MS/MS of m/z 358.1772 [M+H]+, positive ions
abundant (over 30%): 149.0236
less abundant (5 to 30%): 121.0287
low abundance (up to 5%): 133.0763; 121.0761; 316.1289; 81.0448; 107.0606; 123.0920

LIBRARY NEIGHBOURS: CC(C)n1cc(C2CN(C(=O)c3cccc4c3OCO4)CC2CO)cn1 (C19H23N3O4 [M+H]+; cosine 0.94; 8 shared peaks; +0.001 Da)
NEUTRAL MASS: 357.1689
CANDIDATE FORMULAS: C15H30F2NO2PS (-1.0 ppm), C19H23N3O4 (+3.0 ppm), C13H24N7O3P (+5.9 ppm); 53 CHNOPSFCl formulas within 10 ppm
FORMULA: C19H23N3O4
FRAGMENTS: 149.0236 C8H5O3+; 133.0763 C8H9N2+; 121.0287 C7H5O2+
GROUPS: amide; alcohol; benzene ring; pyrrolidine; pyrazole
SMILES: CC(C)n1cc(C2CN(C(=O)c3ccc4c(c3)OCO4)CC2CO)cn1
INSTRUMENT: Bruker timsTOF Pro 2
COLLISION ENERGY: 40 eV
CCS: 191.7
